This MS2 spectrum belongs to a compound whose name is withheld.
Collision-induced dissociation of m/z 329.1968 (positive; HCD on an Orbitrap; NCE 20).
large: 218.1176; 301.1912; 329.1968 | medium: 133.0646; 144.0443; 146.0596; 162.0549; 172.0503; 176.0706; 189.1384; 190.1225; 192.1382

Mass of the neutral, [M+H]+ basis: 329.1968 - 1.0073 = 328.1895 Da
The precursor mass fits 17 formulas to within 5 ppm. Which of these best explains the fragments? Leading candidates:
C18H24N4O2 -1.2 ppm, 100%
C9H26FN8O2P -1.6 ppm, 80%
C10H26ClFN8O -2.1 ppm, 83%
C18H24N4O2 (-1.2 ppm, RDBE 9) gives the best fit to the product ions.
Observed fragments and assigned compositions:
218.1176 C13H16NO2+, loss of C5H9N3
192.1382 C12H18NO+, loss of C6H7N3O
190.1225 C12H16NO+, loss of C6H9N3O
176.0706 C10H10NO2+, loss of C8H15N3
146.0596 C9H8NO+, loss of C9H17N3O
144.0443 C9H6NO+, loss of C9H19N3O
133.0646 C9H9O+, loss of C9H16N4O
Likely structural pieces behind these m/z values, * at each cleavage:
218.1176 *C(=O)N1CCc2cc(OCCC)ccc2C1
192.1382 *N1CCc2cc(OCCC)ccc2C1
190.1225 *N1CCc2cc(OCCC)ccc2C1
176.0706 *Oc1ccc2c(c1)CCN(C(*)=O)C2
Candidate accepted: c1(OCCC)ccc2c(c1)CCN(C(=O)Cc1cn(CC)nn1)C2, C18H24N4O2.
